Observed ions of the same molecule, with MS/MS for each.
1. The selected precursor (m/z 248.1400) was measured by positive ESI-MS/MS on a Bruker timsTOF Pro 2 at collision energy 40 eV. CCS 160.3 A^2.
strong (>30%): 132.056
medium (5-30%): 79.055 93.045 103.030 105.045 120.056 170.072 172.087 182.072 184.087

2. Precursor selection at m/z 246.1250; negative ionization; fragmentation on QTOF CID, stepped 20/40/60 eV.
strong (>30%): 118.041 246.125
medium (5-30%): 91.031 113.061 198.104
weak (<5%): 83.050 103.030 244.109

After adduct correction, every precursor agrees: 247.1327 from 248.1400 as [M+H]+, 247.1323 from 246.1250 as [M-H]-.
MolecularFormula:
C13H17N3O2
Which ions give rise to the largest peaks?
from the [M-H]- precursor, 198.104 C12H12N3-, 118.041 C6H4N3-, 113.061 C6H9O2-, 91.031 C5H3N2-
Please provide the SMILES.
N#Cc1ccc(NCC(CO)C2CCOC2)cn1
Proposed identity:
5-{[3-hydroxy-2-(oxolan-3-yl)propyl]amino}pyridine-2-carbonitrile
